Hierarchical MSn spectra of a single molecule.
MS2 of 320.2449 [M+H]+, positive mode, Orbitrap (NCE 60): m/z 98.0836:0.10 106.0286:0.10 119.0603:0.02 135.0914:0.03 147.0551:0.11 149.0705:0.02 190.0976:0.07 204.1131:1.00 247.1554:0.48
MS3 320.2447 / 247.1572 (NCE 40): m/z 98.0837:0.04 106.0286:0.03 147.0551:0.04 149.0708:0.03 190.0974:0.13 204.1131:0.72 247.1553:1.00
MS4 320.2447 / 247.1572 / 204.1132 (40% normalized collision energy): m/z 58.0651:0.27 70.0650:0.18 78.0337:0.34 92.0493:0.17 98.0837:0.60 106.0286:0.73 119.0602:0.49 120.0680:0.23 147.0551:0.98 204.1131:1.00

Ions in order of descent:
C17H30N5O+, minus C4H11N gives C13H19N4O+, minus C2H5N gives C11H14N3O+
formula	C17H29N5O
name	N-[2-(diethylamino)ethyl]-6-(4-methyl-1-piperazinyl)nicotinamide
smiles	CCN(CC)CCNC(=O)c1ccc(N2CCN(C)CC2)nc1
